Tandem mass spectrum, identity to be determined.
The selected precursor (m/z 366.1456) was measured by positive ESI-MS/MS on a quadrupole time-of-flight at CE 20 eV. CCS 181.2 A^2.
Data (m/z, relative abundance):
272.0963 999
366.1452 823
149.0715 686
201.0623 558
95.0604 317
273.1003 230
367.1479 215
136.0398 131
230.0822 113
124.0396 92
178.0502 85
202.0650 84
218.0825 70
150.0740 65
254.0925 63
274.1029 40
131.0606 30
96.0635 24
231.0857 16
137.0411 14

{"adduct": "[M+H]+", "neutral_mass": "365.1376", "precursor_ion": "C20H20N3O4+", "fragments": "254.0925 C14H12N3O2+; 230.0822 C13H12NO3+; 218.0825 C12H12NO3+; 178.0502 C9H8NO3+; 149.0715 C8H9N2O+; 136.0398 C7H6NO2+; 124.0396 C6H6NO2+; 95.0604 C5H7N2+", "formula": "C20H19N3O4", "rdbe": "13", "groups": "amide; benzene ring; pyridine; furan", "smiles": "c1cc(COc2ccccc2)c(C(=O)NCCC(=O)Nc2ccccn2)o1"}
